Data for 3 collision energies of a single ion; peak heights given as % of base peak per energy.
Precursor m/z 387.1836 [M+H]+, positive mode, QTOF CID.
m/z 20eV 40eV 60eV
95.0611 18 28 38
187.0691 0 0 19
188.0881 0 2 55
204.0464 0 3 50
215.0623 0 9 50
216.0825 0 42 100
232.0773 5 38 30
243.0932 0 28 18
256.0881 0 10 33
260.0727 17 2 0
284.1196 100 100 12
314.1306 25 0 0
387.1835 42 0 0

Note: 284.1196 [C16H15FN3O+] is the top peak at low CE, replaced by 216.0825 [C13H11FNO+] once the energy is high.
{"fragments": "314.1306 C17H17FN3O2+; 284.1196 C16H15FN3O+; 260.0727 C14H11FNO3+; 256.0881 C14H11FN3O+; 243.0932 C14H12FN2O+; 232.0773 C13H11FNO2+; 216.0825 C13H11FNO+; 215.0623 C12H8FN2O+", "formula": "C20H23FN4O3", "smiles": "CCN1C(=O)COC(C(=O)N2CCCc3c(F)cccc32)C1c1cnn(C)c1"}
